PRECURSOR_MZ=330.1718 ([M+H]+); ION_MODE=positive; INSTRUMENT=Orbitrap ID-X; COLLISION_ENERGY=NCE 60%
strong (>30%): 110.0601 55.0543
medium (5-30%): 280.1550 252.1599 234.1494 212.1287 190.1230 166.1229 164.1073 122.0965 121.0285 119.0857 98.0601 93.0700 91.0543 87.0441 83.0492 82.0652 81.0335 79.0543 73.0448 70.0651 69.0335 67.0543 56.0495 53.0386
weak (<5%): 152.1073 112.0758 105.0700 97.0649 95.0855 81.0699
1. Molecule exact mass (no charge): 329.1639
2. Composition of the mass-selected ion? C16H25FNO5+
3. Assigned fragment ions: 252.1599 C14H22NO3+; 166.1229 C10H16NO+; 122.0965 C8H12N+; 110.0601 C6H8NO+; 98.0601 C5H8NO+; 83.0492 C5H7O+; 55.0543 C4H7+; 53.0386 C4H5+
4. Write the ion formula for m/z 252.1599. C14H22NO3+
5. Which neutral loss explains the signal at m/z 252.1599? C2H3FO2
6. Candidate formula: C16H24FNO5
7. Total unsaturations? 5
8. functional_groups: carboxylic acid, amide, piperidine
9. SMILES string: O=C(O)C1CCC(C2CCN(C(=O)C3(F)CCOCC3)CC2)O1
